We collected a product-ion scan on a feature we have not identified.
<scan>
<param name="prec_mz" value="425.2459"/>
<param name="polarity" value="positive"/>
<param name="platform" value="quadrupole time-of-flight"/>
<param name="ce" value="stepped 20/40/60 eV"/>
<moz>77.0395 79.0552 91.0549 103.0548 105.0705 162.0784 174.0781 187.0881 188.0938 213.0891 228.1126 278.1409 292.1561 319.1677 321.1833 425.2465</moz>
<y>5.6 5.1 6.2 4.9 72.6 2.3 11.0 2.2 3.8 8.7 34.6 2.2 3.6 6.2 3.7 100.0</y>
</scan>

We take [M+H]+, so the intact neutral weighs 425.2459 - 1.0073 = 424.2386 Da.
10 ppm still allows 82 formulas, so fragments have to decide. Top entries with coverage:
C23H29FN6O -0.2 ppm, 90%
C26H28N6 +2.5 ppm, 90%
C20H30F2N6O2 -2.8 ppm, 80%
C22H33FN2O5 +3.0 ppm, 84%
C18H32N8O2S +4.1 ppm, 80%
Fragment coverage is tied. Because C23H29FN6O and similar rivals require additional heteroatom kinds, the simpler C26H28N6 is chosen (+2.5 ppm; RDBE 16).
Diagnostic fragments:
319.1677 C18H19N6+, loss of C8H10
228.1126 C11H12N6+, loss of C15H17
174.0781 C8H8N5+, loss of C18H21N
105.0705 C8H9+, loss of C18H20N6
91.0549 C7H7+, loss of C19H22N6; benzyl/tropylium
The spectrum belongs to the C26H28N6 compound Cc1ccccc1Cn1c(-c2ccccn2)nnc1N1CCN(Cc2ccccc2)CC1.
